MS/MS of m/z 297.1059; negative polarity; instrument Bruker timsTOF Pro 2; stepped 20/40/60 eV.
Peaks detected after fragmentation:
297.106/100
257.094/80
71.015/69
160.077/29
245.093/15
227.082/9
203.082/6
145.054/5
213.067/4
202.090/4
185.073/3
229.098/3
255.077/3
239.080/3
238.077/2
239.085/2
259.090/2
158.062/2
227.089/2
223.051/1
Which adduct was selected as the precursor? [M-H]-
Formula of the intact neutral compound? C14H16F2N2O3
Name: N-(3,3-difluoro-2-hydroxypropyl)-1-methyl-2-oxo-1,2,3,4-tetrahydroquinoline-6-carboxamide
Suggested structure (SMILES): CN1C(=O)CCc2cc(C(=O)NCC(O)C(F)F)ccc21
